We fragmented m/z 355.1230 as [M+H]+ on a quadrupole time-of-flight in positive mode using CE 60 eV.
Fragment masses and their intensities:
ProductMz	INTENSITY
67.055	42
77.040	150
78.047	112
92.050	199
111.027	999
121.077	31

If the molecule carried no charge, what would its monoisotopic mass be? 354.1150. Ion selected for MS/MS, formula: C18H19N4O2S+. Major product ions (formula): 121.077 C7H9N2+, 111.027 C6H7S+, 92.050 C6H6N+, 77.040 C6H5+. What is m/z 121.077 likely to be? C7H9N2+. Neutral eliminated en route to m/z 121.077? C11H10N2O2S. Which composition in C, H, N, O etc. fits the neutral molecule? C18H18N4O2S. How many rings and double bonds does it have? 12. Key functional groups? lactam, pyridine, thiophene. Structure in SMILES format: Cc1ccc(Cc2noc(C3CC(=O)N(Cc4ccccn4)C3)n2)s1. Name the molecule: 4-{3-[(5-methylthiophen-2-yl)methyl]-1,2,4-oxadiazol-5-yl}-1-[(pyridin-2-yl)methyl]pyrrolidin-2-one.
